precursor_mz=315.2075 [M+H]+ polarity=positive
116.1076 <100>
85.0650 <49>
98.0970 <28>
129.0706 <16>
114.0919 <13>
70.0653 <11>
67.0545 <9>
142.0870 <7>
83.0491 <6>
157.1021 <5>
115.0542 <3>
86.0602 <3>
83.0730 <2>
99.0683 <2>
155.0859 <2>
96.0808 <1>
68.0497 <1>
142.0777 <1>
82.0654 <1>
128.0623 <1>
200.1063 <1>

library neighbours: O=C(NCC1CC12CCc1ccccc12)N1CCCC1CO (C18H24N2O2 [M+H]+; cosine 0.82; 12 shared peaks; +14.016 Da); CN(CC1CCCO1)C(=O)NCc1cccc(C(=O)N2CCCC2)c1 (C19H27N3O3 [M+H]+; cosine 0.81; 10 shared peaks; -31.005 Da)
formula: C19H26N2O2
fragments: 129.0706 C10H9+; 116.1076 C6H14NO+; 114.0919 C6H12NO+; 98.0970 C6H12N+; 85.0650 C5H9O+
smiles: CN(CC1CCCO1)C(=O)NCC1CC12CCc1ccccc12
instrument: Bruker timsTOF Pro 2
collision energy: 40 eV
ccs: 172.3
